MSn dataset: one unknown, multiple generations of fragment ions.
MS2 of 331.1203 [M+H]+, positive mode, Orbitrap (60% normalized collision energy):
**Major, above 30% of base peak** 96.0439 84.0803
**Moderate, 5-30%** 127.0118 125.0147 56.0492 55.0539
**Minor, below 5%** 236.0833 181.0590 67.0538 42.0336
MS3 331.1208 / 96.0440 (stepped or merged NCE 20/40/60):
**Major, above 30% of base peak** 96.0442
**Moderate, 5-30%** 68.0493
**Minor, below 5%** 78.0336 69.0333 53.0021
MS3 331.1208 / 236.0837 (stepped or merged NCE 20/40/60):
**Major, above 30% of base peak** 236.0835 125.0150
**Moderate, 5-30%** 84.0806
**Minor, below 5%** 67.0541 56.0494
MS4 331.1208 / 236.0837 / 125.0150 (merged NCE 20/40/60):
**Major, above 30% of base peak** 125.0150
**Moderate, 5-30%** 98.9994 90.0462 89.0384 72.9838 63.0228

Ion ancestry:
C18H20ClN2O2+, minus C13H14ClNO gives C5H6NO+
C18H20ClN2O2+, minus C5H5NO gives C13H15ClNO+, minus C6H9NO gives C7H6Cl+
Formula	C18H19ClN2O2
Smiles	O=C(Cc1ccc(Cl)cc1)N1CCC(Oc2ccncc2)CC1
